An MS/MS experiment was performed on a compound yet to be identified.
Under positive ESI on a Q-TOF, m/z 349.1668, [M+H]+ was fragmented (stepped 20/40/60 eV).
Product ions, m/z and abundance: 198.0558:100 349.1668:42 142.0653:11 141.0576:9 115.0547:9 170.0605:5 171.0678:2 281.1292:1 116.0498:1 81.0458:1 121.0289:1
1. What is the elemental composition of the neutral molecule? C20H20N4O2
2. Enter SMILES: O=C(c1ccc(Oc2cccnc2)cc1)N1CCCCC1c1cn[nH]c1
3. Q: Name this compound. 3-{4-[2-(1H-pyrazol-4-yl)piperidine-1-carbonyl]phenoxy}pyridine
